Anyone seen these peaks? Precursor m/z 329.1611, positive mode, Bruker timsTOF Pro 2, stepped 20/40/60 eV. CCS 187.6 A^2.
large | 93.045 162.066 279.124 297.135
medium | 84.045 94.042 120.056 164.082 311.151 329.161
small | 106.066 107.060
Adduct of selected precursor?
[M+H]+
Exact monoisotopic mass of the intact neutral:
328.1535
Formula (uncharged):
C17H20N4O3
Annotate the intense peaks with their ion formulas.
311.151 C17H19N4O2+; 297.135 C16H17N4O2+; 279.124 C16H15N4O+; 164.082 C8H10N3O+; 162.066 C8H8N3O+; 120.056 C6H6N3+; 106.066 C7H8N+; 84.045 C4H6NO+
Detected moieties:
amide, methoxy, benzene ring, morpholine, pyrimidine
Enter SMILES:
COCc1cccc(NC(=O)c2ccnc(N3CCOCC3)n2)c1
